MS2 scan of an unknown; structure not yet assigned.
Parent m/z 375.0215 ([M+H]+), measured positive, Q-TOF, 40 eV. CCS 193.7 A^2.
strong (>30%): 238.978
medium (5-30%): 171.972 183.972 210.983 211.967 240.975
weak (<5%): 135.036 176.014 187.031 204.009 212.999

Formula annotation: C17H9Cl2FN4O
Deduced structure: N#Cc1cc(F)ccc1NC(=O)c1cnn(-c2ccc(Cl)cc2Cl)c1
